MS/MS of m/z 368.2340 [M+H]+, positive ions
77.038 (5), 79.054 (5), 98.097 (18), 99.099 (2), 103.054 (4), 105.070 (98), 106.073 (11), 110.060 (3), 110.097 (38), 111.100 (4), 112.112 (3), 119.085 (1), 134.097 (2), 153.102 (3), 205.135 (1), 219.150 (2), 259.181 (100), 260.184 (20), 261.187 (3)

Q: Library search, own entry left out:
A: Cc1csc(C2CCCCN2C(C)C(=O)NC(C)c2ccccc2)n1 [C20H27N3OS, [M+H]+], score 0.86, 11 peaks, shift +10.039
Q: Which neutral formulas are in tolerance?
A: C22H29N3O2 (+2.0 ppm), C20H34NO3P (-2.5 ppm), C15H34FN5S2 (+7.5 ppm), C19H30F5N (-8.5 ppm), C27H29N (-8.9 ppm); 33 CHNOPSFCl formulas within 10 ppm
Q: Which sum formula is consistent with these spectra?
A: C22H29N3O2
Q: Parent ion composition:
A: C22H30N3O2+
Q: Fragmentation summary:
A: 259.181 C16H23N2O+, 110.097 C7H12N+, 105.070 C8H9+
Q: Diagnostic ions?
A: 77.038 = phenyl
Q: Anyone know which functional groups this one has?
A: amide; tertiary amine; benzene ring; pyridine; piperidine
Q: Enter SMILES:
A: Cc1ccccc1CNC(=O)C(C)N1CCC(Oc2ccncc2C)CC1
Q: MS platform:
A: Bruker timsTOF Pro 2
Q: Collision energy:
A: 20/40/60 eV combined
Q: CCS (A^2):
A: 196.9
